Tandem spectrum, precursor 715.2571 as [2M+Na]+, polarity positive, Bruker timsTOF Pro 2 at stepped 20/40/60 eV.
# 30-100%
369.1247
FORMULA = C18H22N2O3S
PRECURSOR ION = C36H44N4NaO6S2+
FRAGMENTS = 369.1247 C18H22N2NaO3S+
